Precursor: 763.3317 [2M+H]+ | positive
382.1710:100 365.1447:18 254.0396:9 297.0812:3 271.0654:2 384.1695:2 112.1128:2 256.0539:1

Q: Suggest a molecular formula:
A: C20H23N5OS
Q: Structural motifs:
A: amide; primary amine; benzene ring; piperidine; pyrazole; thiazole
Q: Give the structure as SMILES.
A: CC(N)C1CCCN(C(=O)c2csc(-c3cnn(-c4ccccc4)c3)n2)C1
Q: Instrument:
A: Bruker timsTOF Pro 2
Q: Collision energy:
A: 20/40/60 eV combined
Q: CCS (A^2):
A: 268.7
